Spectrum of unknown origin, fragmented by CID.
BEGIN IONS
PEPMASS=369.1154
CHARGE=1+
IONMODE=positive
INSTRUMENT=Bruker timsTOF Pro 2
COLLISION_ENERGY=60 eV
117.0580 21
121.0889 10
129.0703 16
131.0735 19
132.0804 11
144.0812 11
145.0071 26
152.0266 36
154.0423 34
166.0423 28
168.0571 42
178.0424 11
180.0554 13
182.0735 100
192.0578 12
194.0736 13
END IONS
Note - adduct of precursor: [M+H]+
Exact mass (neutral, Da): 368.1074
Report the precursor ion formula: C16H22ClN4O2S+
List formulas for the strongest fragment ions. 182.0735 C10H13ClN+, 168.0571 C9H11ClN+, 166.0423 C9H9ClN+, 154.0423 C8H9ClN+, 152.0266 C8H7ClN+, 145.0071 C4H5N2O2S+, 131.0735 C9H9N+, 117.0580 C8H7N+
Determine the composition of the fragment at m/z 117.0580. C8H7N+
Neutral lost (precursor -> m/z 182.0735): C6H9N3O2S
Provide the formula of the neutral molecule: C16H21ClN4O2S
Degree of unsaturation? 8
Does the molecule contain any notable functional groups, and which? aniline nitrogen, sulfonamide, benzene ring, pyrazole, aryl chloride
Tentative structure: Cc1c(Cl)cccc1N1CCCN(S(=O)(=O)c2cnn(C)c2)CC1
